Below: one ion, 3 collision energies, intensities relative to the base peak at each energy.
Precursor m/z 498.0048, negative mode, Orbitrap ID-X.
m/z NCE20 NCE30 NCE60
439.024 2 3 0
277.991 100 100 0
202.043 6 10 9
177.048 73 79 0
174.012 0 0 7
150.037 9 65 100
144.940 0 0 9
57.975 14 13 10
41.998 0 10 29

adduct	[M-H]-
fragments	277.991 C11H9BrN3O-; 177.048 C9H9N2S-; 57.975 CNS-; 41.998 CNO-
formula	C21H18BrN5OS2
smiles	c1(Br)cnn(Cc2ccc(C(=O)NC(=S)Nc3sc4c(c3C#N)CCCC4)cc2)c1
